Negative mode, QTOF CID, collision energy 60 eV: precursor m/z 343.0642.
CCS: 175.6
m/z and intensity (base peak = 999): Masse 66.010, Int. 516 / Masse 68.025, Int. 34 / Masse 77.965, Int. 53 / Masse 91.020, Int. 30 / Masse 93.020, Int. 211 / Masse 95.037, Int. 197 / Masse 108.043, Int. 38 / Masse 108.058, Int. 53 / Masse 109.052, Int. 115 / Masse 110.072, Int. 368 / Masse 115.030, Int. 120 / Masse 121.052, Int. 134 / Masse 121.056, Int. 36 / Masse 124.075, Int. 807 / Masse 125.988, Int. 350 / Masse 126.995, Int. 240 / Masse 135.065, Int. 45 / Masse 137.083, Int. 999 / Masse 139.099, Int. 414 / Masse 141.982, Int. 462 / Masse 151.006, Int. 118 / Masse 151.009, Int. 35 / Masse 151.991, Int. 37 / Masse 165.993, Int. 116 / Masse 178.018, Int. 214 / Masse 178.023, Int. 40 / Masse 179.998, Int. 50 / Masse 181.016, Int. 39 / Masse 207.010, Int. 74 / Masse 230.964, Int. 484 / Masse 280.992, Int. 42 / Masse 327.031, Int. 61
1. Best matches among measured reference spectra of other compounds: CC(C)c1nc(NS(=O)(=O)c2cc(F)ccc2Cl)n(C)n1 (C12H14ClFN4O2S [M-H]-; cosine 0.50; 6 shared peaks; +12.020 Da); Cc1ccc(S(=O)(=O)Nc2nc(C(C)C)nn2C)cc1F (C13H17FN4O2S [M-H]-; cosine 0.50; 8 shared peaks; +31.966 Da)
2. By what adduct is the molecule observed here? [M-H]-
3. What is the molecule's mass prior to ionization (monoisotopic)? 344.0710
4. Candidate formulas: C13H17ClN4O3S (+1.4 ppm), C9H10F2N10OS (-3.8 ppm), C14H10ClFN8 (+4.0 ppm), C9H16F4O9 (-4.6 ppm), C15H15ClF2N2O3 (-7.1 ppm); 117 CHNOPSFCl formulas within 10 ppm
5. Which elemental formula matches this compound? C13H17ClN4O3S
6. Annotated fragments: 139.099 C6H11N4-; 137.083 C6H9N4-; 110.072 C5H8N3-
7. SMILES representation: COc1cc(Cl)ccc1S(=O)(=O)Nc1nc(C(C)C)nn1C
